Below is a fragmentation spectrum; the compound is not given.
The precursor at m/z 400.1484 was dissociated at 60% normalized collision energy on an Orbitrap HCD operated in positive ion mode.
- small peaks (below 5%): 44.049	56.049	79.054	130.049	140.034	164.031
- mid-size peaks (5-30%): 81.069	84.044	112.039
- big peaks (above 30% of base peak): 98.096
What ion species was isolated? [M+H]+. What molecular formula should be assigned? C18H20F3N3O4. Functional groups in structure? amide, imide, pyridine, piperidine, trifluoromethyl. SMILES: FC(F)(F)c1cccc(OCC2CCN(C(=O)CN3C(=O)CCC3=O)CC2)n1.
